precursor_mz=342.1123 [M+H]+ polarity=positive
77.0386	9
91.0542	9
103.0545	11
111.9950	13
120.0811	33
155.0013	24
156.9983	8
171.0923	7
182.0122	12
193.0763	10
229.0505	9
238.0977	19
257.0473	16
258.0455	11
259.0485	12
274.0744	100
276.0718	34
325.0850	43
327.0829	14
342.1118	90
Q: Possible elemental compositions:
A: C17H16ClN5O (+2.0 ppm), C17H15F4NO2 (+3.3 ppm), C17H21ClFNOS (+9.9 ppm); 77 CHNOPSFCl formulas within 10 ppm
Q: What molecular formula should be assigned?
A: C17H16ClN5O
Q: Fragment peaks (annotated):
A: 325.0850 C17H14ClN4O+, 274.0744 C14H13ClN3O+, 257.0473 C14H10ClN2O+, 238.0977 C14H12N3O+, 182.0122 C7H5ClN3O+, 155.0013 C6H4ClN2O+, 120.0811 C8H10N+, 111.9950 C5H3ClN+
Q: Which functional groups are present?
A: amide; benzene ring; pyridine; imidazole; aryl chloride
Q: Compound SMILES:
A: c1ccc(Cn2ccnc2)cc1CNc1ncc(C(N)=O)cc1Cl
Q: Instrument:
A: Bruker timsTOF Pro 2
Q: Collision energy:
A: stepped 20/40/60 eV
Q: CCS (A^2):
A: 169.9
